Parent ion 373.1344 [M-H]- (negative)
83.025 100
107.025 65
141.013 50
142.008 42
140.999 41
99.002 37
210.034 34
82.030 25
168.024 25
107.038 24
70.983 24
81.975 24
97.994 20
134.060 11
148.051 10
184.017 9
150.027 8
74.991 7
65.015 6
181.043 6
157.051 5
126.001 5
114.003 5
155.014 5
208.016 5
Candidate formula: C18H22N4O3S
Can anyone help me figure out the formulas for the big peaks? 210.034 C8H8N3O2S-, 142.008 C4H4N3OS-, 141.013 C5H5N2OS-, 99.002 C3H3N2S-, 82.030 C4H4NO-
Translate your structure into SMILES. N1(c2ccccc2OC)CCC(NC(=O)c2csc(NC(C)=O)n2)CC1
Any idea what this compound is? 2-acetamido-N-[1-(2-methoxyphenyl)piperidin-4-yl]-1,3-thiazole-4-carboxamide
Which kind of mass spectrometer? Bruker timsTOF Pro 2
Energy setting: 60 eV
Collision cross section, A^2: 194.3
